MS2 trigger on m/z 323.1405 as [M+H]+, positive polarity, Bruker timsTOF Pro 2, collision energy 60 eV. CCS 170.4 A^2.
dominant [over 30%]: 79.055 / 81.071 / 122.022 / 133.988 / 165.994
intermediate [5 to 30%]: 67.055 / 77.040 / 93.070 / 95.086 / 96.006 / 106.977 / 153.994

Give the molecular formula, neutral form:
C14H21F3N2OS
Inferred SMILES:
CC(C)C(NCc1nc(C(F)(F)F)cs1)C1(CO)CCC1
